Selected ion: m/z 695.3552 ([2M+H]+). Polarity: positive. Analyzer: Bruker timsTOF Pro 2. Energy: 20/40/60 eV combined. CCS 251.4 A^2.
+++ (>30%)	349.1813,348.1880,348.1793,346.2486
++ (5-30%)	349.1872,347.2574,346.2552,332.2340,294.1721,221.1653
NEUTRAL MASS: 347.1746
FORMULA: C20H21N5O
NAME: 3-{3-ethyl-5H,6H,7H,8H-[1,2,4]triazolo[4,3-a]pyrazine-7-carbonyl}-2-methyl-6-phenylpyridine
SMILES: CCc1nnc2n1CCN(C(=O)c1ccc(-c3ccccc3)nc1C)C2
